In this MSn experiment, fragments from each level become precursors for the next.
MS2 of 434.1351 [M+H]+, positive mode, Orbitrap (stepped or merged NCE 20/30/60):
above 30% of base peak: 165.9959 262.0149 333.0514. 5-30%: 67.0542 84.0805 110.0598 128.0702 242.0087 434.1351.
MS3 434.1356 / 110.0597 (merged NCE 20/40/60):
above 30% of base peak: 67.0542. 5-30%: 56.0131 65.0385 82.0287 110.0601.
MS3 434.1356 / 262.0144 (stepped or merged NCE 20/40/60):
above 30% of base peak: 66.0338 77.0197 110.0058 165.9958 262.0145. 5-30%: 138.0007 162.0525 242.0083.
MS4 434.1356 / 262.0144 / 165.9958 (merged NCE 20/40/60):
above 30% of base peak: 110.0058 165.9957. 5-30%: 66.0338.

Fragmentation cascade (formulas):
C18H23F3N3O4S+, minus C12H15F3N2O3S gives C6H8NO+
C18H23F3N3O4S+, minus C8H16N2O2 gives C10H7F3NO2S+
Which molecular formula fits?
C18H22F3N3O4S
What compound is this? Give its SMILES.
CCn1c(=O)c2c(C)c(C(=O)N3CCC(O)CC3)sc2n(CCC(F)(F)F)c1=O
